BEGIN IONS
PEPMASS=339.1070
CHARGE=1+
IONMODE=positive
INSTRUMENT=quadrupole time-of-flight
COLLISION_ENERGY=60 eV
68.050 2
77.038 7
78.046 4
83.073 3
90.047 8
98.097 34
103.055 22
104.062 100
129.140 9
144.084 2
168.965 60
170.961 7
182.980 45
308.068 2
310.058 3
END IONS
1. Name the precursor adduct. [M+H]+
2. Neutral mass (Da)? 338.0994
3. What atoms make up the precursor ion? C16H24BrN2O+
4. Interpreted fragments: 182.980 C8H8Br+, 168.965 C7H6Br+, 104.062 C8H8+, 103.055 C8H7+, 98.097 C6H12N+
5. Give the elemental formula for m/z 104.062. C8H8+
6. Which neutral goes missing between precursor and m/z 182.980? C8H16N2O
7. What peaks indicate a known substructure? 77.038 = phenyl
8. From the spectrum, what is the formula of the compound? C16H23BrN2O
9. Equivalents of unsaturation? 6
10. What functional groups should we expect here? amide; secondary amine; benzene ring; piperidine; aryl bromide
11. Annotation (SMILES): CNCC1CCCN(C(=O)CCc2ccccc2Br)C1
